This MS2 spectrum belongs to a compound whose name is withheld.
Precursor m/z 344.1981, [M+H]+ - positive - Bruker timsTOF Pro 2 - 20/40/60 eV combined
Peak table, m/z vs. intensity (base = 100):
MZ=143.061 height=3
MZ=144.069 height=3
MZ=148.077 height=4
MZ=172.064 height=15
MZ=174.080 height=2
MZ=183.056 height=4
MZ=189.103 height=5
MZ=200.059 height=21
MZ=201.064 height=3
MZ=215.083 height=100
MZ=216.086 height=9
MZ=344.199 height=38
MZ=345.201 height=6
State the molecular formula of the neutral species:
C19H25N3O3
Which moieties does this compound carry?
amide, alcohol, methoxy, benzene ring, pyrazole
Propose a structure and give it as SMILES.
COc1ccccc1-n1ncc(C(=O)NC(CO)C2CCCC2)c1C
Can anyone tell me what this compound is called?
N-(1-cyclopentyl-2-hydroxyethyl)-1-(2-methoxyphenyl)-5-methyl-1H-pyrazole-4-carboxamide
